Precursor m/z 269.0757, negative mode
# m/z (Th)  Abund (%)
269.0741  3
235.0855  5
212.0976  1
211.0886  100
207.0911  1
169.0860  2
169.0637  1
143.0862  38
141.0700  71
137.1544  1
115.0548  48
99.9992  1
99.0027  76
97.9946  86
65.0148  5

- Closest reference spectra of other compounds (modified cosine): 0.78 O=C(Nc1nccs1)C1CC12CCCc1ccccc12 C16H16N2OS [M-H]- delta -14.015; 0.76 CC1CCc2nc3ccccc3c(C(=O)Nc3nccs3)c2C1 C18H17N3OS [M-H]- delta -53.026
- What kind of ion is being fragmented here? [M-H]-
- Formula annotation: C15H14N2OS
- Annotated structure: O=C(Nc1nccs1)C1CC12CCc1ccccc12
- Instrument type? Bruker timsTOF Pro 2
- CE: 40 eV
- CCS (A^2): 165.7
